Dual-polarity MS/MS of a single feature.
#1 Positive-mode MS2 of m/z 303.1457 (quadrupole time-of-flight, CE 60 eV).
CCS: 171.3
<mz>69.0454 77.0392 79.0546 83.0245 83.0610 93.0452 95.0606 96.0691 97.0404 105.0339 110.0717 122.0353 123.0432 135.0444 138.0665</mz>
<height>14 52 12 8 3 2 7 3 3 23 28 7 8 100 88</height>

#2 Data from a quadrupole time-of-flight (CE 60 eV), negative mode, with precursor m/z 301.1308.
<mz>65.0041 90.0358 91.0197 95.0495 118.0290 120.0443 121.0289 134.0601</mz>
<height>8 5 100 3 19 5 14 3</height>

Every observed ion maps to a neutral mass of 302.1384 from 303.1457 as [M+H]+; 302.1381 from 301.1308 as [M-H]-.
- Provide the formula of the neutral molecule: C15H18N4O3
- For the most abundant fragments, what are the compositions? from the [M+H]+ precursor, 138.0665 C6H8N3O+, 135.0444 C8H7O2+, 110.0717 C5H8N3+, 105.0339 C7H5O+, 77.0392 C6H5+
- What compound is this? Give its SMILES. Cc1cc(NC(=O)N(C)Cc2ccc3c(c2)OCO3)n(C)n1
